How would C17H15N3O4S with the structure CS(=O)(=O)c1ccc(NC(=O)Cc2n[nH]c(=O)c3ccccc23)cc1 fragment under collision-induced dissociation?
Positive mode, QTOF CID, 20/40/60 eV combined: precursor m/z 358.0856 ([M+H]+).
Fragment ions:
mz,intensity,formula
77.0386,16,C6H5+
102.0461,5,
103.0544,55,
130.0413,3,
131.0537,18,
159.0558,100,C9H7N2O+
187.0508,44,C10H7N2O2+
358.0854,51,C17H16N3O4S+
CCS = 185.1
